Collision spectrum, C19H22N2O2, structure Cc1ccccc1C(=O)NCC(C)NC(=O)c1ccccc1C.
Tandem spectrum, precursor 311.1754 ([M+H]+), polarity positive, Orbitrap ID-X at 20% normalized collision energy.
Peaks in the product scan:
58.0650 | 65 C3H8N+; 119.0489 | 999 C8H7O+; 175.1229 | 214 C11H15N2+; 176.1070 | 226 C11H14NO+; 311.1756 | 89 C19H23N2O2+
